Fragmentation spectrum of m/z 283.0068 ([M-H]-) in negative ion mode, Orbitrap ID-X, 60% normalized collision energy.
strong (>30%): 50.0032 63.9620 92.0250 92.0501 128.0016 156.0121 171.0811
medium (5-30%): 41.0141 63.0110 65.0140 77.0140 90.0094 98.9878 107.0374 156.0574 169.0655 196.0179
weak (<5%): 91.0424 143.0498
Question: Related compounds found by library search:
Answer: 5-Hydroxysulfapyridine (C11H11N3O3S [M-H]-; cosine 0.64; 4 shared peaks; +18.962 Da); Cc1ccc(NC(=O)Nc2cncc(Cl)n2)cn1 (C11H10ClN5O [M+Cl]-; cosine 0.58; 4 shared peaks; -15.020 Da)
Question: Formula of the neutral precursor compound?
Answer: C10H9ClN4O2S
Question: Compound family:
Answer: Benzenoids > Benzene and substituted derivatives > Benzenesulfonamides
Question: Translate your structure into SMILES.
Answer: n1nc(NS(=O)(=O)c2ccc(N)cc2)ccc1Cl
Question: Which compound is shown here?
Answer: Sulfachloropyridazine
